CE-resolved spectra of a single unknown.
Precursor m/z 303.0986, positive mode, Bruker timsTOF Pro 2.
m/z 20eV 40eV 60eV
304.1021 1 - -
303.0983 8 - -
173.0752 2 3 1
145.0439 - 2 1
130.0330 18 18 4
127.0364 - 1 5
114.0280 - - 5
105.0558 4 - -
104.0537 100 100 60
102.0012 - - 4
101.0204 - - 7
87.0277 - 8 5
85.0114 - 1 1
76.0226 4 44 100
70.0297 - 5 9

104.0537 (C4H10NS+) dominates at low energy and 76.0226 (C2H6NS+) at high energy.
1. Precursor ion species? [M+H]+
2. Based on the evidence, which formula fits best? C13H16F2N2O2S
3. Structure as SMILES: O=C(NCCOc1ccc(F)cc1F)N1CCSCC1
